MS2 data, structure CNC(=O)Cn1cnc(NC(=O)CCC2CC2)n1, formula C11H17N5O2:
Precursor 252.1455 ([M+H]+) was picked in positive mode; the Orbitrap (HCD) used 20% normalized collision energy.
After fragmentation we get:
(86.0712 3)
(97.0509 4) [C3H5N4+]
(156.0880 52) [C5H10N5O+]
(181.1086 7) [C8H13N4O+]
(182.0675 9) [C6H8N5O2+]
(193.1086 6) [C9H13N4O+]
(234.1353 45) [C11H16N5O+]
(252.1458 100) [C11H18N5O2+]
